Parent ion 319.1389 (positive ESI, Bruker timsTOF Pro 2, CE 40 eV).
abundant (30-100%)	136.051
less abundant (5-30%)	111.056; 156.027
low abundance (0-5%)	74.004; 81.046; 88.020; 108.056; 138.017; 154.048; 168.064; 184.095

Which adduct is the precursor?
[M+H]+
What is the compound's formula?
C13H17F3N4O2
Library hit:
2,2-dimethyl-N-(3-methylpyridazin-4-yl)-6-(trifluoromethyl)morpholine-4-carboxamide
SMILES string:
Cc1nnccc1NC(=O)N1CC(C(F)(F)F)OC(C)(C)C1
